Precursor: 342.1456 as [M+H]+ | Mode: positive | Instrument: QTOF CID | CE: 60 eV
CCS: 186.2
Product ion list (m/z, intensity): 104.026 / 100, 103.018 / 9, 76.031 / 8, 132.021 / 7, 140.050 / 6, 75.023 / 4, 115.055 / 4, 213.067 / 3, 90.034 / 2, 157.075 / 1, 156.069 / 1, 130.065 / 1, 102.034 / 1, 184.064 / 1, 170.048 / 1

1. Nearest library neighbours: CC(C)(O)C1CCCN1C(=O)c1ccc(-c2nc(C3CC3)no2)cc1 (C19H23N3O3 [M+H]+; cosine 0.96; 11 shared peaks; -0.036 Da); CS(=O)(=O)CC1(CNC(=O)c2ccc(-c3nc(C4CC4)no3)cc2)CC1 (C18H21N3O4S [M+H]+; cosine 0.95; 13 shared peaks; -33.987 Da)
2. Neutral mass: 341.1376
3. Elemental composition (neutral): C18H19N3O4
4. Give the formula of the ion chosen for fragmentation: C18H20N3O4+
5. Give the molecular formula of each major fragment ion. 140.050 C10H6N+, 103.018 C7H3O+, 76.031 C6H4+
6. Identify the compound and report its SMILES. C1CCC(C(=O)O)CN1C(=O)c1ccc(-c2nc(C3CC3)no2)cc1
